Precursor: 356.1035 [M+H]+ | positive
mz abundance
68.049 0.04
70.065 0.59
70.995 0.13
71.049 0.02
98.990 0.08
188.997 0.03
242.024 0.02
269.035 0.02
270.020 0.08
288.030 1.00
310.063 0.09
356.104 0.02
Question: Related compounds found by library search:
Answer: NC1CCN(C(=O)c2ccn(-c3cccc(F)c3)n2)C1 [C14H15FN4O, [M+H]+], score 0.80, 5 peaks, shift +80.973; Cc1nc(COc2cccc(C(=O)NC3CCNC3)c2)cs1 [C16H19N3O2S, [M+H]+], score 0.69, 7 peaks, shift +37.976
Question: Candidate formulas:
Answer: C16H16F3N3OS (-1.1 ppm), C12H22ClN3O5S (-1.8 ppm), C9H16F2N7O4P (-2.0 ppm), C12H20Cl2FN5O2 (-4.5 ppm); 48 CHNOPSFCl formulas within 5 ppm
Question: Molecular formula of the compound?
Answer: C16H16F3N3OS
Question: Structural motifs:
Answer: amide, primary amine, benzene ring, pyrrolidine, thiazole, trifluoromethyl
Question: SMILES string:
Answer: c1(-c2nc(C(=O)N3CCC(N)C3)c(C)s2)ccc(C(F)(F)F)cc1
Question: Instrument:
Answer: Orbitrap ID-X
Question: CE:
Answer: NCE 45%
